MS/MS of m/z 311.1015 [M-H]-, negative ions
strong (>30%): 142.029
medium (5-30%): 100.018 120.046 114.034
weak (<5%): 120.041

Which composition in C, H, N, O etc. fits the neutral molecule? C15H15F3N2O2. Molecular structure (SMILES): CC(F)(F)C(C)(C)NC(=O)c1cc(-c2ccc(F)cc2)no1. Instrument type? Bruker timsTOF Pro 2. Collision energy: 40 eV. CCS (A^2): 173.8.
